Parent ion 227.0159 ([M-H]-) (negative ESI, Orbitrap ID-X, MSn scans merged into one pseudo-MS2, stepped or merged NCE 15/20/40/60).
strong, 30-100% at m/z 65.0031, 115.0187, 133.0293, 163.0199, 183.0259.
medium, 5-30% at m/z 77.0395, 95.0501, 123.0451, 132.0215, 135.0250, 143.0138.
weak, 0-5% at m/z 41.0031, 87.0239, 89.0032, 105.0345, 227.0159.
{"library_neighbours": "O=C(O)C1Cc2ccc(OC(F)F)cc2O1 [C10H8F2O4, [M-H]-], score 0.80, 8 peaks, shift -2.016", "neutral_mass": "228.0234", "formula": "C10H6F2O4", "smiles": "O=C(O)c1cc2ccc(OC(F)F)cc2o1"}
